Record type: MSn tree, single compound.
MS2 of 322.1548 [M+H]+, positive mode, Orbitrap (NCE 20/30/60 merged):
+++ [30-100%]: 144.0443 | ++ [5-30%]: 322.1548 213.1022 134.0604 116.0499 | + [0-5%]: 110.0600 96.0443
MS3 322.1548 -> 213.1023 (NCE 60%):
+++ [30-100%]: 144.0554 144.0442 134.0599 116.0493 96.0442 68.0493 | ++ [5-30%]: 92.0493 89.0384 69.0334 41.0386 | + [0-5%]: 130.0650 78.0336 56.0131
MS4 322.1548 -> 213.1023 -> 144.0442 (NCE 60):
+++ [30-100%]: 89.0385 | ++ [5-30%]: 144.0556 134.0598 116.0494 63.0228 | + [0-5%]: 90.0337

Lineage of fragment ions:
C19H20N3O2+ -(C6H7NO)-> C13H13N2O+ -(C4H7N)-> C9H6NO+
Proposed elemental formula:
C19H19N3O2
Top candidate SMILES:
Cc1ccc(OC2CCN(C(=O)c3ccc4cc[nH]c4c3)C2)nc1
